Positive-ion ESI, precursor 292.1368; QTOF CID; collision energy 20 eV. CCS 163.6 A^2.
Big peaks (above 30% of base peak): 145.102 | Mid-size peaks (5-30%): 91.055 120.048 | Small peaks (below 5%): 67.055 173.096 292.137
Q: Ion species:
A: [M+H]+
Q: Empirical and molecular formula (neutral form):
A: C16H21NO2S
Q: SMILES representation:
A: O=C(N1CCS(=O)CC1)C1(Cc2ccccc2)CCC1
